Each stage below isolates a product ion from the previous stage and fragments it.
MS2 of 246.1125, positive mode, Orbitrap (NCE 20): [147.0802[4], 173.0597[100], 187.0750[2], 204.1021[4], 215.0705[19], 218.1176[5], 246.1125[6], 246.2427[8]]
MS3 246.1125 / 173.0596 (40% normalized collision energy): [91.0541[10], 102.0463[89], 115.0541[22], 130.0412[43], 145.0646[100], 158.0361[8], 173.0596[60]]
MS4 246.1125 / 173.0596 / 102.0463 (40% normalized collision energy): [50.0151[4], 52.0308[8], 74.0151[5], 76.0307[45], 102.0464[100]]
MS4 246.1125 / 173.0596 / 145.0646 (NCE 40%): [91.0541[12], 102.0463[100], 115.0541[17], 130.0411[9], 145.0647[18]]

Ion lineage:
C14H16NO3+, minus C3H7NO gives C11H9O2+, minus C3H3O2 gives C8H6+
C14H16NO3+, minus C3H7NO gives C11H9O2+, minus CO gives C10H9O+
- Selected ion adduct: [M+H-H2O]+
- Elemental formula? C14H17NO4
- Putative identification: 2-(4-methoxyphenyl)-1-methyl-6-oxopiperidine-3-carboxylic acid
- Proposed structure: COc1ccc(C2C(C(=O)O)CCC(=O)N2C)cc1
